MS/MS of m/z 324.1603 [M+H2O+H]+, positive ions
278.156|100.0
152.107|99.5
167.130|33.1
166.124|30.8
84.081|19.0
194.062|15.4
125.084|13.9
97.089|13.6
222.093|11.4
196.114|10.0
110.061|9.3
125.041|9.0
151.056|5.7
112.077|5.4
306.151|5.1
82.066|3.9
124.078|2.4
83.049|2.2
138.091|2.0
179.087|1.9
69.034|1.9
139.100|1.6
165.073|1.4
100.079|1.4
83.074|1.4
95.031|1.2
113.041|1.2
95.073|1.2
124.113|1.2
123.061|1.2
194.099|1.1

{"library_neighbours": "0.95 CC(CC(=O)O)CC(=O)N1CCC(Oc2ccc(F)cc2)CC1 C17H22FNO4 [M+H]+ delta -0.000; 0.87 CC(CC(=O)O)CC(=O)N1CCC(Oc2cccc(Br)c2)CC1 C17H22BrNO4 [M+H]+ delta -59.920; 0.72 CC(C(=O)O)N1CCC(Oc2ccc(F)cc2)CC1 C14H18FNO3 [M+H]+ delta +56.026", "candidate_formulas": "C12H21ClFN5O (+1.9 ppm), C12H23N3O4S (+5.0 ppm), C11H22F3NO5 (-8.4 ppm), C9H21F2N3O6 (+8.6 ppm); 27 CHNOPSFCl formulas within 10 ppm", "formula": "C12H23N3O4S", "fragments": "278.156 C11H24N3O3S+, 167.130 C10H17NO+, 166.124 C10H16NO+, 152.107 C9H14NO+, 84.081 C5H10N+", "name": "N-[(1-methanesulfonylpiperidin-4-yl)methyl]morpholine-4-carboxamide", "smiles": "CS(=O)(=O)N1CCC(CNC(=O)N2CCOCC2)CC1", "instrument": "Bruker timsTOF Pro 2", "collision_energy": "40 eV", "ccs": "178.5"}
